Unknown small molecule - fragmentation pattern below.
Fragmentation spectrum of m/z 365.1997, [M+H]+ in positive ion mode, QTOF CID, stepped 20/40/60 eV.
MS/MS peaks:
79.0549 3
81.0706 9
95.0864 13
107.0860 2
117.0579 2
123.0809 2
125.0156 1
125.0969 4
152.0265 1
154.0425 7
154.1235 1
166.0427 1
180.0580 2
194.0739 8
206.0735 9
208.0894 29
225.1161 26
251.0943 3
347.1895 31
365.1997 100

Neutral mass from [M+H]+: 365.1997 - 1.0073 = 364.1924 Da.
Mass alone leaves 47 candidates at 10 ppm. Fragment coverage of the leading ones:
C20H29ClN2O2 +1.8 ppm, 100%
C19H29N2O3P +2.3 ppm, 100%
C18H25FN4O3 +3.7 ppm, 100%
C21H24N4O2 +6.9 ppm, 99%
On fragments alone C20H29ClN2O2 and C19H29N2O3P are a draw. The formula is C20H29ClN2O2 (+1.8 ppm, RDBE 7).
Fragment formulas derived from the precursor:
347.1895 C20H28ClN2O+, loss of water (H2O)
225.1161 C12H18ClN2+, loss of C8H12O2
208.0894 C12H15ClN+, loss of C8H15NO2
206.0735 C12H13ClN+, loss of C8H17NO2
194.0739 C11H13ClN+, loss of C9H17NO2
154.0425 C8H9ClN+, loss of C12H21NO2
125.0969 C8H13O+, loss of C12H17ClN2O
95.0864 C7H11+, loss of C13H19ClN2O2
81.0706 C6H9+, loss of C14H21ClN2O2
The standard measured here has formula C20H29ClN2O2 and structure N1(c2cc(Cl)ccc2C)CCC(CNC(=O)CC2CCCCC2O)C1.
Caveat: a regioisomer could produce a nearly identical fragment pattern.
